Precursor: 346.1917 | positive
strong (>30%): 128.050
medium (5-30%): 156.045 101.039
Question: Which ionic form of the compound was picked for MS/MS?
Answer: [M+H]+
Question: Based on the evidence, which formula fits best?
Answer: C22H23N3O
Question: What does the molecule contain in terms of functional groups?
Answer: amide, tertiary amine, benzene ring, pyridine
Question: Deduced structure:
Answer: CC(CNC(=O)c1cccc2ncccc12)N1CCc2ccccc2C1
Question: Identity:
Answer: N-[2-(1,2,3,4-tetrahydroisoquinolin-2-yl)propyl]quinoline-5-carboxamide
Question: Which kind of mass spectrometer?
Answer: Bruker timsTOF Pro 2
Question: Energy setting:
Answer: 60 eV
Question: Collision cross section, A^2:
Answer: 186.2
